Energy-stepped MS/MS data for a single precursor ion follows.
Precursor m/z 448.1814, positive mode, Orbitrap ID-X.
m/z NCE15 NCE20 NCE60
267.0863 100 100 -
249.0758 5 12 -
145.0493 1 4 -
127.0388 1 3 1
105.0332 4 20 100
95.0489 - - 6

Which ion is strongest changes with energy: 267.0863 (C13H15O6+) at the low end, 105.0332 (C7H5O+) at the high end.
Q: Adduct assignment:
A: [M+NH4]+
Q: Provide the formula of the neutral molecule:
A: C19H26O11
Q: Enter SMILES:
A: O=C(OCC1OC(OC2COC(CO)C(O)C2O)C(O)C(O)C1O)c1ccccc1
